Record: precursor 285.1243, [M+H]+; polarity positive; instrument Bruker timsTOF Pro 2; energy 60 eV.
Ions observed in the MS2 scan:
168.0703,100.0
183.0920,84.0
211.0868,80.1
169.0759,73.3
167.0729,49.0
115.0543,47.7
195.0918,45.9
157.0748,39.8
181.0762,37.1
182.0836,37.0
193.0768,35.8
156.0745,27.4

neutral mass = 284.1161
precursor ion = C16H17N2O3+
fragments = 211.0868 C13H11N2O+, 183.0920 C12H11N2+, 168.0703 C11H8N2+
neutral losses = C3H6O2 (C3H6O2 (methyl acetate or propionic acid)) to 211.0868
formula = C16H16N2O3
rdbe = 10
groups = carboxylic acid, benzene ring
smiles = CC(=Cc1ccc(OCCC(=O)O)cc1)c1cnccn1
